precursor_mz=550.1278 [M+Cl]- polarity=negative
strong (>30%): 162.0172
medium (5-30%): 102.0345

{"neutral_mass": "515.1587", "formula": "C27H25ClF3N3O2", "class": "Phenylpropanoids and polyketides / Stilbenes", "groups": "amide; nitrile; benzene ring; pyridine; trifluoromethyl; aryl chloride", "smiles": "c1(C(F)(F)F)ccc(OC(C)(C)C(=O)NC(C)C(Cc2ccc(Cl)cc2)c2cccc(C#N)c2)nc1", "instrument": "Orbitrap ID-X", "collision_energy": "60% (normalized)"}
